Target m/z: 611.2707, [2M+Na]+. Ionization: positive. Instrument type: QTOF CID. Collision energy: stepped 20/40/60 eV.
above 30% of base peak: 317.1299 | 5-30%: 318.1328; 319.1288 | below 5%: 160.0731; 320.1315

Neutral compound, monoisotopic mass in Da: 294.1402
Top-ranked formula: C15H22N2O2S
Determine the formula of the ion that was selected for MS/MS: C30H44N4NaO4S2+
Annotated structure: CC1(CNC(=O)NC(CO)c2ccccc2)CCCS1
